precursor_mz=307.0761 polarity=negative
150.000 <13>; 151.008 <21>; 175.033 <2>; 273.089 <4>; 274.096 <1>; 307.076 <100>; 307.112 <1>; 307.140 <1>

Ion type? [M-H]-. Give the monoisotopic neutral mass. 308.0844. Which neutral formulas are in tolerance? C9H14ClF5N4 (+2.1 ppm), C15H12N6S (-3.4 ppm), C9H11F3N6O3 (-3.6 ppm), C17H15F3S (-4.2 ppm); 35 CHNOPSFCl formulas within 5 ppm. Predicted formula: C15H12N6S. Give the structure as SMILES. Cc1nc2ccccc2nc1CSc1ncnc2nc[nH]c12. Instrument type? Orbitrap ID-X. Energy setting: NCE 20.
